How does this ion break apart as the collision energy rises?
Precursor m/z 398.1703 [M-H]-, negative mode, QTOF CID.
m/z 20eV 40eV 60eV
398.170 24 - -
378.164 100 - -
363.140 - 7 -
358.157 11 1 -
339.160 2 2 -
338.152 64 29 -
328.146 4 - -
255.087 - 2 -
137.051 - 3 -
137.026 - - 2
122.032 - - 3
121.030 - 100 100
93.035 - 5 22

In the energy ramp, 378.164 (C19H22F2N3O3-) starts as the base peak and 121.030 (C7H5O2-) ends as it.
1. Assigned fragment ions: 378.164 C19H22F2N3O3-, 358.157 C19H21FN3O3-, 338.152 C19H20N3O3-, 121.030 C7H5O2-
2. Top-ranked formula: C19H24F3N3O3
3. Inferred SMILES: O1CCN(Cc2ccc(OC)c(O)c2)C(c2c(C)nn(CC(F)(F)F)c2C)C1
